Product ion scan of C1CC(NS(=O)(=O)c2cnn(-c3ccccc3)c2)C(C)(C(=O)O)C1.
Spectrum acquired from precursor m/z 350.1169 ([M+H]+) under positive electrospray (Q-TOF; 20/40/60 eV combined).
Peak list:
strong (>30%): 115.055 207.023 [C9H7N2O2S+] 304.112 [C15H18N3O2S+]
medium (5-30%): 77.039 [C6H5+] 81.071 [C6H9+] 104.050 [C7H6N+] 116.053 [C5H10NS+] 117.058 143.061 [C9H7N2+] 144.069 [C9H8N2+] 145.077 [C9H9N2+] 224.050 [C9H10N3O2S+] 250.029 332.106 [C16H18N3O3S+] 350.117 [C16H20N3O4S+]
weak (<5%): 89.039 [C7H5+] 96.081 [C6H10N+] 98.097 [C6H12N+] 118.059 159.056
